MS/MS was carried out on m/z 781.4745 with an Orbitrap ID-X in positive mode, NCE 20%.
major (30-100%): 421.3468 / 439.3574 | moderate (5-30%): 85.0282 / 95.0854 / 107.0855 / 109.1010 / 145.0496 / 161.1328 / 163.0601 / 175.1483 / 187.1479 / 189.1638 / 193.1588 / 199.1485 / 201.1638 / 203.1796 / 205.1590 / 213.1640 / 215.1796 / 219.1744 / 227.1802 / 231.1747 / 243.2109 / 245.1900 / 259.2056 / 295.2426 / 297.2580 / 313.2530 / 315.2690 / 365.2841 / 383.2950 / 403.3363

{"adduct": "[M+H-H2O]+", "neutral_mass": "798.4766", "formula": "C42H70O14", "precursor_ion": "C42H69O13+", "fragments": "439.3574 C30H47O2+; 421.3468 C30H45O+; 403.3363 C30H43+; 313.2530 C22H33O+; 297.2580 C22H33+; 201.1638 C15H21+; 145.0496 C6H9O4+; 109.1010 C8H13+", "class": "Steroidal glycosides", "smiles": "CC(=CCCC(CO)C1CCC2(C)C3CCC4C(C)(C)C(OC5OC(CO)C(O)C(O)C5O)CC(O)C45CC35CCC12C)COC1OC(CO)C(O)C(O)C1O", "name": "(24Z)-26-(Hexopyranosyloxy)-1,21-dihydroxy-9,19-cyclolanost-24-en-3-yl hexopyranoside"}
